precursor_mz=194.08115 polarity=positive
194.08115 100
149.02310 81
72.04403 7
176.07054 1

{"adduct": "[M+H]+", "formula": "C10H11NO3", "precursor_ion": "C10H12NO3+", "fragments": "149.02310 C8H5O3+, 72.04403 C3H6NO+", "groups": "carboxylic acid; amide; benzene ring", "smiles": "CN(C)C(=O)c1cccc(C(=O)O)c1", "name": "3-(dimethylcarbamoyl)benzoic acid", "instrument": "Orbitrap ID-X", "collision_energy": "NCE 20"}
